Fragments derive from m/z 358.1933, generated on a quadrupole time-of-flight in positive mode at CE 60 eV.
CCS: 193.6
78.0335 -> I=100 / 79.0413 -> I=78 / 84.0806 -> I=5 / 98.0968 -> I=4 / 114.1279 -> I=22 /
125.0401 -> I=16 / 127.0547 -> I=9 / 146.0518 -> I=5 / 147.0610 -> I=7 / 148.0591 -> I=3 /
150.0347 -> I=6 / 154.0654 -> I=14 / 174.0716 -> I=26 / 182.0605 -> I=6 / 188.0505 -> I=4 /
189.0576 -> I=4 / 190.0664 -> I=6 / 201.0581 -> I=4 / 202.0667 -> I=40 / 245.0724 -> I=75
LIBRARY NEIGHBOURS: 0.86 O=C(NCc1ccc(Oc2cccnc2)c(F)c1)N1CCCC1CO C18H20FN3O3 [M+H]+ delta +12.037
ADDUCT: [M+H]+
FORMULA: C20H24FN3O2
SMILES: CC1CCCN(C(=O)NCc2ccc(Oc3cccnc3)c(F)c2)CC1
